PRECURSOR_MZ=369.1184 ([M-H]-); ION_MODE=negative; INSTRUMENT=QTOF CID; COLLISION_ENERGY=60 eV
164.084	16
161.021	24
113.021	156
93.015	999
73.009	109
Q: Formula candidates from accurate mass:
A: C16H17F3N4O3 (+1.1 ppm), C15H24F2O6S (-1.3 ppm), C20H25Cl2FO (-2.6 ppm), C16H20ClF5N2 (+5.8 ppm), C22H15FN4O (+7.3 ppm); 113 CHNOPSFCl formulas within 10 ppm
Q: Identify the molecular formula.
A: C16H17F3N4O3
Q: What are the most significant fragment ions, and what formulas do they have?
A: 113.021 C6H3F2-; 93.015 C6H2F-; 73.009 C6H-
Q: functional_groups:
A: amide, methoxy, benzene ring, aryl fluoride
Q: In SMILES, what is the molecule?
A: COCc1nc2n(n1)CC(NC(=O)c1cc(OC(F)F)ccc1F)CC2
